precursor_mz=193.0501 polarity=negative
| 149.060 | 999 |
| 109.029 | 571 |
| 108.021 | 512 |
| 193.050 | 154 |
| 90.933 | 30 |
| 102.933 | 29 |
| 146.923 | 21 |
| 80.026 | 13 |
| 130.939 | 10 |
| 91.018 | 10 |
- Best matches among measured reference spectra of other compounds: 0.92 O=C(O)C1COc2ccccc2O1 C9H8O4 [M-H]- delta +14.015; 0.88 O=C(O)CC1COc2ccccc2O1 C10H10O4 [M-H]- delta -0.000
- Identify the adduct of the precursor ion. [M-H]-
- Which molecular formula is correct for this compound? C10H10O4
- Major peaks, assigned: 149.060 C9H9O2-, 109.029 C6H5O2-, 108.021 C6H4O2-
- Which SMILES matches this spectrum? CC1Oc2ccccc2OC1C(=O)O
- Instrument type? Orbitrap ID-X
- Collision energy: NCE 15/20/60 merged
